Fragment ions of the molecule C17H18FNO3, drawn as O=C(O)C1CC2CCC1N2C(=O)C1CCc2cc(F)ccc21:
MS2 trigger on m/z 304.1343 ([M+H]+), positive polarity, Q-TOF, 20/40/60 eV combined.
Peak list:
**over 30%** 135.0612 142.0868 304.1353
**5 to 30%** 109.0454 115.0547 124.0762 133.0451
**up to 5%** 80.0503 81.0705 286.1249
CCS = 164.4
